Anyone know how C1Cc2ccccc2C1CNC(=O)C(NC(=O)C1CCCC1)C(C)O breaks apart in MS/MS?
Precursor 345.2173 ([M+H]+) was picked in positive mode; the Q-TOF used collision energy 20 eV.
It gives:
mass               Relative intensity ion
--------------------------------------------------------
74.060             71                 C3H8NO+
131.085            585                C10H11+
148.112            999                C10H14N+
170.118            265                C9H16NO2+
198.113            862                C10H16NO3+
231.149            102                C14H19N2O+
249.159            77                 C14H21N2O2+
327.206            627                C20H27N2O2+
Ion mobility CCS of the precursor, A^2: 260.5
